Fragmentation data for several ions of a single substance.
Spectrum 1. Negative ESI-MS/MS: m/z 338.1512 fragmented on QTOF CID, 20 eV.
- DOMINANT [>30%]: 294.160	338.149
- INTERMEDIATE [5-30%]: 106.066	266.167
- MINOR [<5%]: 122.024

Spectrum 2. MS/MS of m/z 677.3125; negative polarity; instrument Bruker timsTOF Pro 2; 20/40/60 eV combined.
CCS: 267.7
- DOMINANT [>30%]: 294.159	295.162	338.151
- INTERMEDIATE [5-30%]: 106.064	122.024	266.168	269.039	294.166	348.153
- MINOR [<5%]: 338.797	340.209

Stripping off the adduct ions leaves 339.1585 from 338.1512 as [M-H]-; 339.1599 from 677.3125 as [2M-H]-.
- Give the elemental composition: C19H21N3O3
- Assign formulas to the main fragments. from the [2M-H]- precursor, 338.151 C19H20N3O3-, 266.168 C17H20N3-, 122.024 C6H4NO2-
- What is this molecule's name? 4-{4-[methyl(phenyl)amino]piperidine-1-carbonyl}pyridine-2-carboxylic acid
- Which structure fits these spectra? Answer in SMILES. c1ccccc1N(C)C1CCN(C(=O)c2ccnc(C(=O)O)c2)CC1
